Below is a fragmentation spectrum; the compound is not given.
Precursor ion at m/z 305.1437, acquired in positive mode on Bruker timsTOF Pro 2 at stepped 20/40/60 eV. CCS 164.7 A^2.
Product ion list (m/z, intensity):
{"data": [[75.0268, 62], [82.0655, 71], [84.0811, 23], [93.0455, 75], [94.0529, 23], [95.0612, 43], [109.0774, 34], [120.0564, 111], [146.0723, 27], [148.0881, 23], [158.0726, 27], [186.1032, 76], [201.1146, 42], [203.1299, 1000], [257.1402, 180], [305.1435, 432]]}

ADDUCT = [M+H]+
NEUTRAL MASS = 304.1358
FORMULA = C15H20N4OS
RDBE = 8
SMILES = c1cccn2c(C3CCN(C(=O)CCSC)CC3)nnc12
NAME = 3-(methylsulfanyl)-1-(4-{[1,2,4]triazolo[4,3-a]pyridin-3-yl}piperidin-1-yl)propan-1-one
